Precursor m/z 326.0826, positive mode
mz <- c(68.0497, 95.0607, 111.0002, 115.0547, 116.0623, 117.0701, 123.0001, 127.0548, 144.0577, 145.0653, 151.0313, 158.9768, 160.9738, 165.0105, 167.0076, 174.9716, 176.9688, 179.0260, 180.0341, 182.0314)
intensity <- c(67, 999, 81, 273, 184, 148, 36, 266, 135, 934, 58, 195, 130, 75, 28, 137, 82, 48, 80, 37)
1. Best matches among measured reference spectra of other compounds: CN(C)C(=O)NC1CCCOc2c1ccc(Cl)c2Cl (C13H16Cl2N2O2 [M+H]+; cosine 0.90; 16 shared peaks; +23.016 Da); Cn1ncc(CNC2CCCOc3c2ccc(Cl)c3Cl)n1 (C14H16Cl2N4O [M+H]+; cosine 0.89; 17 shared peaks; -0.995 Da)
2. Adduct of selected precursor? [M+H]+
3. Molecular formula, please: C15H17Cl2N3O
4. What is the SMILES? Cn1cnc(CNC2CCCOc3c2ccc(Cl)c3Cl)c1
5. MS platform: Bruker timsTOF Pro 2
6. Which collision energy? 60 eV
7. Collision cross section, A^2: 164.9
